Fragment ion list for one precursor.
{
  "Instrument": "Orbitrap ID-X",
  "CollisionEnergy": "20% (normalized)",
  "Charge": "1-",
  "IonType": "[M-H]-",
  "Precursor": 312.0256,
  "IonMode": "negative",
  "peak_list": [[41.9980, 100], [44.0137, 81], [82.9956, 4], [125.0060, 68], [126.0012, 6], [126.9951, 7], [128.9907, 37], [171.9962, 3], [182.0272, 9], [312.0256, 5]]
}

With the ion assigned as [M-H]-, the free molecule has mass 312.0256 + 1.0073 = 313.0329.
Elemental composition C14H13ClFNO2S (-3.4 ppm, RDBE 8), picked from 34 formulas within 5 ppm.
Fragment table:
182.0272 C8H8NO2S-, loss of C6H4ClF
128.9907 C6H3ClF-, loss of C8H9NO2S
125.0060 C6H5OS-, loss of C8H7ClFNO
44.0137 CH2NO-, loss of C13H10ClFOS
41.9980 CNO-, loss of C13H12ClFOS; cyanate
Substructures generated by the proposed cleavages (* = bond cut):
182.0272 *C(=O)NCCC(O)c1cccs1
128.9907 *c1c(F)cccc1Cl
125.0060 *CC(O)c1cccs1
We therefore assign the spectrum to C(=O)(NCCC(O)c1cccs1)c1c(F)cccc1Cl, a compound of formula C14H13ClFNO2S.
